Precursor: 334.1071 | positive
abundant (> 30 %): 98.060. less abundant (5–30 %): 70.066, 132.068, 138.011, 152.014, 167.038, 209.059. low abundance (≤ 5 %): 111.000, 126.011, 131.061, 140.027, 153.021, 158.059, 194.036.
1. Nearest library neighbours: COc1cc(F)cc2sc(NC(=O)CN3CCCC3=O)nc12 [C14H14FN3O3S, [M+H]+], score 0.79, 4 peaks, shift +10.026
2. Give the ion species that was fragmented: [M+H]+
3. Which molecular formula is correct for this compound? C15H16ClN5O2
4. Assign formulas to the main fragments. 194.036 C11H4N3O+, 98.060 C5H8NO+, 70.066 C4H8N+
5. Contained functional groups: amide; lactam; benzene ring; aryl chloride
6. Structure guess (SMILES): CN1C(=O)CCC1C(=O)Nc1nc(-c2ccccc2Cl)nn1C
7. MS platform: Bruker timsTOF Pro 2
8. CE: 60 eV
9. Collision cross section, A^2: 178.3
